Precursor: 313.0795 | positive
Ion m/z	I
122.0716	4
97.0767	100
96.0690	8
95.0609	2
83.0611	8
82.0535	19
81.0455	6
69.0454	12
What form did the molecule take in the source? [M+H]+
Molecule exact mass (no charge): 312.0715
Which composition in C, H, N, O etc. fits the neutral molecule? C12H16N4O2S2
Any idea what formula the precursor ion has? C12H17N4O2S2+
How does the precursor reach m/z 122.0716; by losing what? C6H9NO2S2
Top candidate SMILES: CN1CCN(S(=O)(=O)c2cccs2)CC1c1ncc[nH]1
Instrument: Bruker timsTOF Pro 2
CE: 60 eV
Collision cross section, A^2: 162.5
